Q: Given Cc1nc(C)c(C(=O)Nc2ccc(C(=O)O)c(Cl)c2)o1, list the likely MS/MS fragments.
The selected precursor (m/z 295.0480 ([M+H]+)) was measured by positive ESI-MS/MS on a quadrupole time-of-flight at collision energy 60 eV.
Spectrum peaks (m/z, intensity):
strong (> 30 %):
77.0387 98.0603 105.0700
medium (5–30 %):
79.0547 102.0470 103.0549 107.0511 128.0497
CCS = 174.8
